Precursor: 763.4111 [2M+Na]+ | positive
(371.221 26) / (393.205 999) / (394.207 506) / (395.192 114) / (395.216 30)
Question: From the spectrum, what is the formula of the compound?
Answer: C19H26N6O2
Question: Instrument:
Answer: Bruker timsTOF Pro 2
Question: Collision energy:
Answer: 20 eV
Question: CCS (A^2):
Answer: 286.1
